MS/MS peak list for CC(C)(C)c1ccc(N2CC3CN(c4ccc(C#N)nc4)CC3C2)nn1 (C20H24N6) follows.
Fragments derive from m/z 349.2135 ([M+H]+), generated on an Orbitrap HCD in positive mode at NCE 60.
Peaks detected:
HIGH (> 30 %): [122.083 [C7H10N2+] / 137.107 [C8H13N2+] / 146.071 [C8H8N3+] / 307.166 [C17H19N6+] / 333.182 [C19H21N6+] / 349.213 [C20H25N6+]]
MID (5–30 %): [213.113 [C12H13N4+] / 319.166 [C18H19N6+]]
